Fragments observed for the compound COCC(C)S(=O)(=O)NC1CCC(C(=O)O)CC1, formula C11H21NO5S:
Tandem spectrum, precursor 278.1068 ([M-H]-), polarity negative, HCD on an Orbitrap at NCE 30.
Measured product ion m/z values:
(63.962; 6);
(64.970; 6);
(79.981; 4);
(107.017; 4);
(122.027; 6);
(124.076; 5);
(125.060; 6);
(135.011; 4);
(140.071; 4);
(142.087; 100);
(152.038; 24);
(162.059; 24);
(202.090; 14);
(234.116; 11);
(246.080; 72);
(278.106; 88)
